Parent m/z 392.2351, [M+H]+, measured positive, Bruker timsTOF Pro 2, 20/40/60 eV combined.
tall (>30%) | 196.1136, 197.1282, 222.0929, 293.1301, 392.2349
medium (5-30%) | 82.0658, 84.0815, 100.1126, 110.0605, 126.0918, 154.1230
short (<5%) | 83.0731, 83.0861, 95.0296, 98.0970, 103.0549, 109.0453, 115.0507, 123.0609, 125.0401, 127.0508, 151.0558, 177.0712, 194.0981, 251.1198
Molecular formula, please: C21H30FN3O3. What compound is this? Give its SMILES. CC1CCCCN1C(=O)CCNC(=O)N1CCCC1COc1ccc(F)cc1. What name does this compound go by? 2-[(4-fluorophenoxy)methyl]-N-[3-(2-methylpiperidin-1-yl)-3-oxopropyl]pyrrolidine-1-carboxamide.
